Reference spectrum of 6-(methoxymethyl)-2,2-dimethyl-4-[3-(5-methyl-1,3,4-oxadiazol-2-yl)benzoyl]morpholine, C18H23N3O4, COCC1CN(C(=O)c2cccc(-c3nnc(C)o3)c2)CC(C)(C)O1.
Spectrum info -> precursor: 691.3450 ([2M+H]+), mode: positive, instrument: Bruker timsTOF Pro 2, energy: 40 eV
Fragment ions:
187.0504:51[C10H7N2O2+] 274.1191:25[C14H16N3O3+] 275.1024:27[C14H15N2O4+] 314.1503:100[C17H20N3O3+] 328.1663:86[C18H22N3O3+] 346.1771:999[C18H24N3O4+]
CCS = 265.9
